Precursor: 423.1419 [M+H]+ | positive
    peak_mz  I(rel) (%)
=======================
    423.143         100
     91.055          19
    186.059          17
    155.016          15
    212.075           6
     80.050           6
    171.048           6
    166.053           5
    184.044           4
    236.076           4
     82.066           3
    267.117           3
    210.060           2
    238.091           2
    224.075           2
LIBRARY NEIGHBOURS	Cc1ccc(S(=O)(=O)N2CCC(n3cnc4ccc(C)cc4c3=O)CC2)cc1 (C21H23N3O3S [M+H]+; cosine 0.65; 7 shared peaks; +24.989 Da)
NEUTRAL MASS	422.1337
CANDIDATE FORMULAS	C18H20F2N6O2S (+2.3 ppm), C14H28F2N2O6S2 (-2.5 ppm), C19H23ClN4O5 (-2.5 ppm), C22H20FN4O2P (+9.1 ppm), C16H26F4O6S (-9.5 ppm); 219 CHNOPSFCl formulas within 10 ppm
FORMULA	C18H20F2N6O2S
FRAGMENTS	236.076 C10H8F2N5+, 212.075 C8H8F2N5+, 186.059 C6H6F2N5+, 184.044 C6H4F2N5+, 171.048 C6H5F2N4+, 166.053 C6H5FN5+
SMILES	c1cc(S(=O)(=O)N2CCC(Nc3ccc4nnc(C(F)F)n4n3)CC2)ccc1C
INSTRUMENT	Bruker timsTOF Pro 2
COLLISION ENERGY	20/40/60 eV combined
CCS	199.3
